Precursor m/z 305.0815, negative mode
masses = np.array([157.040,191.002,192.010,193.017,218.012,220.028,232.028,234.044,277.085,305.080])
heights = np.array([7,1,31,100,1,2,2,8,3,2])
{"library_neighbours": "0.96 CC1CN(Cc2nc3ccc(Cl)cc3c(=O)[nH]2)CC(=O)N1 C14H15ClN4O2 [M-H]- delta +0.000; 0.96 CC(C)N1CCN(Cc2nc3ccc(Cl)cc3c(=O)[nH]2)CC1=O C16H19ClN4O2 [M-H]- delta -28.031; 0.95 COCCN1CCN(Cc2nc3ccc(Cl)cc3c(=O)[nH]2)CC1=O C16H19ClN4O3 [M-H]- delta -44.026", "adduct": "[M-H]-", "neutral_mass": "306.0884", "candidate_formulas": "C14H15ClN4O2 (+1.4 ppm), C10H13F3N6S (+4.3 ppm), C10H19N4O3PS (-9.1 ppm); 65 CHNOPSFCl formulas within 10 ppm", "formula": "C14H15ClN4O2", "fragments": "234.044 C11H9ClN3O-; 193.017 C9H6ClN2O-; 157.040 C9H5N2O-", "smiles": "CN1CCN(Cc2nc3ccc(Cl)cc3c(=O)[nH]2)CC1=O", "instrument": "Bruker timsTOF Pro 2", "collision_energy": "40 eV", "ccs": "172.6"}
